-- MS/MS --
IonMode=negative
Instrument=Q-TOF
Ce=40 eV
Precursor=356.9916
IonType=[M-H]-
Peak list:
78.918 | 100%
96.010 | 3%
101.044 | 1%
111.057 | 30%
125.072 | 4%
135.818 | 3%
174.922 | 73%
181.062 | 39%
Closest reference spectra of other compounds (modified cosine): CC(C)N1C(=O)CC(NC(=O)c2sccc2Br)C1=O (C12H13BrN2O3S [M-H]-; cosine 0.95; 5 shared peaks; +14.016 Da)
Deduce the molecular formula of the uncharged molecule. C13H15BrN2O3S
Determine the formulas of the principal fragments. 181.062 C8H9N2O3-; 174.922 C5H4BrS-; 125.072 C6H9N2O-; 111.057 C5H7N2O-; 78.918 Br-
Structurally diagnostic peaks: 78.918 = bromide
Molecular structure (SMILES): Cc1csc(C(=O)NC2CC(=O)N(C(C)C)C2=O)c1Br
